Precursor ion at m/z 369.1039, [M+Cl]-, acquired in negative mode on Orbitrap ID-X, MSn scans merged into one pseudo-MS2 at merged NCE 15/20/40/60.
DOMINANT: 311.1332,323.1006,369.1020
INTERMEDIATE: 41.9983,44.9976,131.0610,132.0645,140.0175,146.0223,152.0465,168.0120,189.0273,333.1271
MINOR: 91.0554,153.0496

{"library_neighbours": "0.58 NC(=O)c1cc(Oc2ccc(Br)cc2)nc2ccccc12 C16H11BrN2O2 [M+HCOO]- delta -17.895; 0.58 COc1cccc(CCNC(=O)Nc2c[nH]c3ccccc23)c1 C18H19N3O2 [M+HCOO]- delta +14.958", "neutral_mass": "334.1351", "candidate_formulas": "C14H26ClF3OS (0.0 ppm), C11H23N6O2PS (+1.2 ppm), C17H22N2O3S (-1.8 ppm), C17H19F5O (-3.3 ppm), C17H25ClF2S (+3.4 ppm); 34 CHNOPSFCl formulas within 5 ppm", "formula": "C17H22N2O3S", "diagnostic_ions": "41.9983 = cyanate", "smiles": "CCCCOc1ccc(NC(=O)NCC(O)c2cccs2)cc1"}
